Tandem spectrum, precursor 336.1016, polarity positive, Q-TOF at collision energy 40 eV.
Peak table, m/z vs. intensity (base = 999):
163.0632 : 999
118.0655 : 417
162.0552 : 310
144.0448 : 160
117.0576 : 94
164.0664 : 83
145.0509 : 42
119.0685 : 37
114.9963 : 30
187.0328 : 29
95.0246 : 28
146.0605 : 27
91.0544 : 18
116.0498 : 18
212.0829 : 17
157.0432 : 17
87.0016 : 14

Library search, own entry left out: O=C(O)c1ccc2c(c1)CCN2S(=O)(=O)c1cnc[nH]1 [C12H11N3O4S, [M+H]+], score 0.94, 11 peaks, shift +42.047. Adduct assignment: [M+H]+. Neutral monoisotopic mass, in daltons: 335.0940. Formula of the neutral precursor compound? C15H17N3O4S. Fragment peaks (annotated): 163.0632 C9H9NO2+, 162.0552 C9H8NO2+, 118.0655 C8H8N+. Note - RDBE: 9. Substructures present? carboxylic acid, aniline nitrogen, sulfonamide, benzene ring, imidazole. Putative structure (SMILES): CC(C)n1cnc(S(=O)(=O)N2CCc3c(C(=O)O)cccc32)c1. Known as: 1-{[1-(propan-2-yl)-1H-imidazol-4-yl]sulfonyl}-2,3-dihydro-1H-indole-4-carboxylic acid.
